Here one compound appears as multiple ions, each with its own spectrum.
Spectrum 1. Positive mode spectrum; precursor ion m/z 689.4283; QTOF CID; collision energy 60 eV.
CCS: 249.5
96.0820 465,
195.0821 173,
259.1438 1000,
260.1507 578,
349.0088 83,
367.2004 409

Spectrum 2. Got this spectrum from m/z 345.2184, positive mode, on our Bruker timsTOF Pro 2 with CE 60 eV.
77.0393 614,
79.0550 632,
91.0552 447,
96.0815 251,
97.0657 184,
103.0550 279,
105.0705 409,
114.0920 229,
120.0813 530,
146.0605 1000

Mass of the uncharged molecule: 344.2105 from 689.4283 as [2M+H]+; 344.2111 from 345.2184 as [M+H]+.
Neutral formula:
C20H28N2O3
Main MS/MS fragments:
from the [2M+H]+ precursor, 259.1438 C15H19N2O2+; 96.0820 C6H10N+
Which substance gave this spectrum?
1-({3-[(cyclopentyloxy)methyl]phenyl}methyl)-3-{7-oxabicyclo[2.2.1]heptan-2-yl}urea
Suggested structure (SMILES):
O=C(NCc1cccc(COC2CCCC2)c1)NC1CC2CCC1O2
